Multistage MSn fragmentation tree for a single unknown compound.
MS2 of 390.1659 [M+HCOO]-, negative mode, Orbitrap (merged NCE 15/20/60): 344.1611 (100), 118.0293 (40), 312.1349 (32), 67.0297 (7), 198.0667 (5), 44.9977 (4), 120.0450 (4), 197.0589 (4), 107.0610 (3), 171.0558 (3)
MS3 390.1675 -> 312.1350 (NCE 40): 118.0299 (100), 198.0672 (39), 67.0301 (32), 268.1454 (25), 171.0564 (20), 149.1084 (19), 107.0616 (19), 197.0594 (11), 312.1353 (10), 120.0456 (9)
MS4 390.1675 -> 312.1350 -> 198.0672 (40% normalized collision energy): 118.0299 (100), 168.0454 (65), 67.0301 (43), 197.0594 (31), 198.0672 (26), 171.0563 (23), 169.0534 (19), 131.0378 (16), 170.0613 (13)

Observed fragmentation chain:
C19H24N3O6- -(C2H6O3)-> C17H18N3O3- -(C6H10O2)-> C11H8N3O-
Elemental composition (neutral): C18H23N3O4. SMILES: CCC(CC)n1nccc1C(=O)NC(C(=O)OC)c1cccc(O)c1.
